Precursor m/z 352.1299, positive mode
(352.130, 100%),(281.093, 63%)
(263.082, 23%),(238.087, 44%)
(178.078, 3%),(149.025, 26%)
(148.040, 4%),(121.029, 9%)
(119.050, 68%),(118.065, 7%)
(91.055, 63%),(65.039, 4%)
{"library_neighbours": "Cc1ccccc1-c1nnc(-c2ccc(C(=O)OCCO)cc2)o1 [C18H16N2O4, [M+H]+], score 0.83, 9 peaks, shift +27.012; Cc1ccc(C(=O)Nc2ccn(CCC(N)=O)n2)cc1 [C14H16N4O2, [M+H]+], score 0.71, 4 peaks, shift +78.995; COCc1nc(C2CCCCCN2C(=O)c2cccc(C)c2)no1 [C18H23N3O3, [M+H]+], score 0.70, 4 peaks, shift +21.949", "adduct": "[M+H]+", "neutral_mass": "351.1219", "formula": "C19H17N3O4", "fragments": "281.093 C16H13N2O3+; 263.082 C16H11N2O2+; 121.029 C7H5O2+; 119.050 C8H7O+; 91.055 C7H7+", "smiles": "Cc1ccccc1-c1nnc(-c2ccc(C(=O)OC(C)C(N)=O)cc2)o1", "instrument": "Bruker timsTOF Pro 2", "collision_energy": "20/40/60 eV combined", "ccs": "192.7"}
